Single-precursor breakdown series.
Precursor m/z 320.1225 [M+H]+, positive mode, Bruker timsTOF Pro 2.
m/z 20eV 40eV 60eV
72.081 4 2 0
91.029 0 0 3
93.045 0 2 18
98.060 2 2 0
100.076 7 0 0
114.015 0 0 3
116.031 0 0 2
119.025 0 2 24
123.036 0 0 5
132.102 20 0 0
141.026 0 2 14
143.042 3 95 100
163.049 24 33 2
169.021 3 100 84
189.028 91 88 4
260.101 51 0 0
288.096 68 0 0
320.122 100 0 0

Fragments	288.096 C12H13F3N3O2+; 260.101 C11H13F3N3O+; 189.028 C7H4F3N2O+; 163.049 C6H6F3N2+; 141.026 C6H3F2N2+; 132.102 C6H14NO2+; 93.045 C5H5N2+
Formula	C13H16F3N3O3
Smiles	COC(=O)C(C)(C)CNC(=O)Nc1ccc(C(F)(F)F)nc1
